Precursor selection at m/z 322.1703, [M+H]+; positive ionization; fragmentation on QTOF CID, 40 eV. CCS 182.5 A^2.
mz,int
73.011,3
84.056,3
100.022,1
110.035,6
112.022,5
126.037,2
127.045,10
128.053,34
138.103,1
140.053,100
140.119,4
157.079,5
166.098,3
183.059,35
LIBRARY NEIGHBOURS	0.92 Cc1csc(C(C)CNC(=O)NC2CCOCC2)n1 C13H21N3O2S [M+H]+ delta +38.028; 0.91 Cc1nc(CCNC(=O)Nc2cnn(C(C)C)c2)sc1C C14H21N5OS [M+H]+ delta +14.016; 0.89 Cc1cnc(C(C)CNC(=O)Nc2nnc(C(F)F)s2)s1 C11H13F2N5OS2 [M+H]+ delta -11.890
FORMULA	C15H23N5OS
SMILES	Cc1csc(C(C)CNC(=O)Nc2cnn(CC(C)C)c2)n1
